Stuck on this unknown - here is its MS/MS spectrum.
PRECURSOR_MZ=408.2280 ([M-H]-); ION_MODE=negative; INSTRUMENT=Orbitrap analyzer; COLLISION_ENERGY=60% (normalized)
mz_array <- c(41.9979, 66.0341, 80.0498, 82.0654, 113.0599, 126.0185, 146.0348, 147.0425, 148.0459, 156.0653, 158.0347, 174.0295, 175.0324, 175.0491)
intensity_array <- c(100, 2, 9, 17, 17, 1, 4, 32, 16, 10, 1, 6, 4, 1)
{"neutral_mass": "409.2365", "fragments": "156.0653 C7H10NO3-; 147.0425 C7H5N3O-; 146.0348 C7H4N3O-; 113.0599 C6H9O2-; 82.0654 C5H8N-; 80.0498 C5H6N-; 41.9979 CNO-", "formula": "C24H31N3O3", "rdbe": "11", "name": "rac-(2S,3R)-2-[(4-benzhydrylpiperazine-1-carbonyl)amino]-3-methyl-pentanoic acid", "smiles": "CCC(C)C(NC(=O)N1CCN(C(c2ccccc2)c2ccccc2)CC1)C(=O)O"}
